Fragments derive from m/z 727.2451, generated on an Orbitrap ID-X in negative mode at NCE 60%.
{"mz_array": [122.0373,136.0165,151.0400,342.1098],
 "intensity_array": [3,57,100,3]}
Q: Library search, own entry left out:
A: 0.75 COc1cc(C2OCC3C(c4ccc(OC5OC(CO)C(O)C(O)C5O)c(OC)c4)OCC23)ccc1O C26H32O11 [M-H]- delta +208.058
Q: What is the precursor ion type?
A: [M+HCOO]-
Q: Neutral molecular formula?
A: C32H42O16
Q: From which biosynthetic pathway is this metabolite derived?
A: Shikimates and Phenylpropanoids / Lignans / Furofuranoid lignans
Q: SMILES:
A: COc1cc(C2OCC3C(c4ccc(OC5OC(CO)C(O)C(O)C5O)c(OC)c4)OCC23)ccc1OC1OC(CO)C(O)C(O)C1O
Q: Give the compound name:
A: Pinoresinol diglucoside
Q: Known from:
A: Eucommia ulmoides, Sedum sarmentosum and 1 more
